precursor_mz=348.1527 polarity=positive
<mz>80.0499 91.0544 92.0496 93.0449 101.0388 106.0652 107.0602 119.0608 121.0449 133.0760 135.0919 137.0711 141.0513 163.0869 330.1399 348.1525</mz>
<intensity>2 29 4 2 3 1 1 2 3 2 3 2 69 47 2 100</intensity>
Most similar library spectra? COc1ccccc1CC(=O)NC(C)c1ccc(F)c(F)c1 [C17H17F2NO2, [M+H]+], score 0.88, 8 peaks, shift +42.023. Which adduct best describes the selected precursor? [M+H]+. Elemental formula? C18H19F2N3O2. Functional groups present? amide; benzene ring; pyridine; morpholine. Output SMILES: O=C(NCc1ccc(C(F)F)cc1)c1cc(N2CCOCC2)ccn1. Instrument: Bruker timsTOF Pro 2. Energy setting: 20/40/60 eV combined. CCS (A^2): 188.4.
